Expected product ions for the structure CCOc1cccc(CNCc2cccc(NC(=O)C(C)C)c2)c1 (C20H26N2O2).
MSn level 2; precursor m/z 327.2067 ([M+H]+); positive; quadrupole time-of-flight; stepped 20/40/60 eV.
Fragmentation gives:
DOMINANT, >30%: 107.051, 135.081, 176.108, 310.181, 327.208. INTERMEDIATE, 5-30%: 77.040, 79.056, 91.055, 105.071, 106.066, 223.113, 240.139.
